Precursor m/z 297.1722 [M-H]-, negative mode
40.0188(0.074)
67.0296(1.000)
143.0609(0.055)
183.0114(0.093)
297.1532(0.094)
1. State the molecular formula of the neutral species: C17H22N4O
2. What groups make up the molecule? amide; tertiary amine; benzene ring; piperidine; pyrazole
3. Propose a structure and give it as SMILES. O=C(NC1CCN(CCc2ccccc2)CC1)c1ccn[nH]1
4. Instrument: Orbitrap ID-X
5. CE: NCE 45%
